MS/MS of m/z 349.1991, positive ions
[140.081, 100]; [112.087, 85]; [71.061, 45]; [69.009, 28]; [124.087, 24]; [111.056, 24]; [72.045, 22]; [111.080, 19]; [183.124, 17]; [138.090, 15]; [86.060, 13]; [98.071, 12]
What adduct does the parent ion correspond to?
[M+H]+
Formula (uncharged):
C16H24N6O3
Assign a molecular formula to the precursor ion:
C16H25N6O3+
What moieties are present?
amide, morpholine
Deduced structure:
N1(C(=O)CCCc2nc(CC)no2)CCOC(c2nc(CC)n[nH]2)C1
Which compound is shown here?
4-(3-ethyl-1,2,4-oxadiazol-5-yl)-1-[2-(3-ethyl-1H-1,2,4-triazol-5-yl)morpholin-4-yl]butan-1-one
Which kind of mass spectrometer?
Bruker timsTOF Pro 2
Energy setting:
60 eV
CCS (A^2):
173.8
